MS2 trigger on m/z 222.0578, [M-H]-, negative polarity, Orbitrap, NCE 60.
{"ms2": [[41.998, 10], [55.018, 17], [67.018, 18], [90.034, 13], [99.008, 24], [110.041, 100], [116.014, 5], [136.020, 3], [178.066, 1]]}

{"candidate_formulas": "C11H10FNO3 (+2.7 ppm), C6H14ClN5S (-3.4 ppm), C8H15Cl2N3 (+3.5 ppm); 6 CHNOPSFCl formulas within 5 ppm", "formula": "C11H10FNO3", "fragments": "116.014 C7H2NO-; 110.041 C6H5FN-; 99.008 C4H3O3-; 90.034 C6H4N-; 67.018 C4H3O-; 55.018 C3H3O-; 41.998 CNO-", "smiles": "O=C(O)C1CC(=O)N(c2cccc(F)c2)C1"}
